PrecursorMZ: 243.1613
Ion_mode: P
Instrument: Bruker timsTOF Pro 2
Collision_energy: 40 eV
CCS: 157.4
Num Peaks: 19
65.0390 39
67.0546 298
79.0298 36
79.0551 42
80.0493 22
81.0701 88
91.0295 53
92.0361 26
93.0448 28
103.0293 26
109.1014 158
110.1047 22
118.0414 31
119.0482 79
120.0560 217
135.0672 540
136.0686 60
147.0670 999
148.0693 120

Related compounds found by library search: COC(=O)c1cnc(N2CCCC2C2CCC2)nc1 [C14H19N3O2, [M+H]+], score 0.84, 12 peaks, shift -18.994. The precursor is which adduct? [M+H]+. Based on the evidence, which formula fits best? C14H18N4. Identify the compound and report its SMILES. c1(NCCC2=CCCCC2)nnc(C)cc1C#N.
